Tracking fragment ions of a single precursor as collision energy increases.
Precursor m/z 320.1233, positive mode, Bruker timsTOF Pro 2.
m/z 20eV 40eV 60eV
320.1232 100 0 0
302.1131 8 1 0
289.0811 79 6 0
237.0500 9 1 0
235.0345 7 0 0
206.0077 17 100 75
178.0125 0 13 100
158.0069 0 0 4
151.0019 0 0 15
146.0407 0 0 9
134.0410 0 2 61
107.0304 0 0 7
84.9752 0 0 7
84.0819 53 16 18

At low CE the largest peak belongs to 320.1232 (C16H19FN3OS+); by high CE, 178.0125 (C9H5FNS+) is largest.
Q: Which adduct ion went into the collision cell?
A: [M+H]+
Q: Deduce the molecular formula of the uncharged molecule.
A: C16H18FN3OS
Q: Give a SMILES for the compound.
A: CNC1CCCN(C(=O)c2csc(-c3ccccc3F)n2)C1
